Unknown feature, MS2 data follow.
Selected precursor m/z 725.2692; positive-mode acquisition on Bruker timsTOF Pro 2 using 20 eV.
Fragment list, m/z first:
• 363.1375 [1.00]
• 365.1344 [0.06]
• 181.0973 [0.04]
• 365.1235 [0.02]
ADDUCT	[2M+H]+
FORMULA	C18H22N2O4S
SMILES	CC(NC(=O)c1coc(C2CCCC2)n1)c1ccc(S(C)(=O)=O)cc1
